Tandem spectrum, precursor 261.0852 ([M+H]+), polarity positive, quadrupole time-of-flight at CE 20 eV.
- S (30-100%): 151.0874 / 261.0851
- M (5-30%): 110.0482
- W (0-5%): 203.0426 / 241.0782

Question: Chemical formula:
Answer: C11H11F3N2O2
Question: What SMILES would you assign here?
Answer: CC1CN(C(=O)CC(F)(F)F)c2cccnc2O1
